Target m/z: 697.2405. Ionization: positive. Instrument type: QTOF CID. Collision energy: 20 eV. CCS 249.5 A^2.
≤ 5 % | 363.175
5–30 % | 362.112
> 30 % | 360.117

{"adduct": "[2M+Na]+", "formula": "C16H20FN3O2S"}
